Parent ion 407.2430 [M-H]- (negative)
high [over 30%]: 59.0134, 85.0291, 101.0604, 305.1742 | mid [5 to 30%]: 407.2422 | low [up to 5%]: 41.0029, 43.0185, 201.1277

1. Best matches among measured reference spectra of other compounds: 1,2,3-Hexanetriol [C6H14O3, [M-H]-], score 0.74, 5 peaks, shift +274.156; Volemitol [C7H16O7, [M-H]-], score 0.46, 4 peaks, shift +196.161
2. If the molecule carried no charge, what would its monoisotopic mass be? 408.2512
3. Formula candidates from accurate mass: C17H37FN6S2 (-0.6 ppm), C23H36O6 (-2.2 ppm), C21H36ClF3N2 (-4.0 ppm); 22 CHNOPSFCl formulas within 5 ppm
4. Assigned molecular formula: C23H36O6
5. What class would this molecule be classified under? Organic acids and derivatives > Hydroxy acids and derivatives > Medium-chain hydroxy acids and derivatives
6. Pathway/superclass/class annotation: Polyketides > Cyclic polyketides
7. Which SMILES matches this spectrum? C1=C2C=CC(C)C(CCC(O)CC(O)CC(=O)O)C2C(OC(=O)C(C)CC)CC1
8. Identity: Mevinic acid
9. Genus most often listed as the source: Penicillium
10. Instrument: Orbitrap ID-X
11. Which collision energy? 30% (normalized)
